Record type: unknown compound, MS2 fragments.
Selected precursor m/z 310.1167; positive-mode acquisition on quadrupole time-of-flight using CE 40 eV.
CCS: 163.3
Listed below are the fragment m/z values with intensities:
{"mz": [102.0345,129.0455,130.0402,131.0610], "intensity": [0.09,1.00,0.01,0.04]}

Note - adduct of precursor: [M+H]+
Precursor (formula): C15H15F3N3O+
Formula: C15H14F3N3O
Structural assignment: C1C(C(F)(F)F)CCCN1C(=O)c1cnc2ccccc2n1
So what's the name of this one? 2-[3-(trifluoromethyl)piperidine-1-carbonyl]quinoxaline
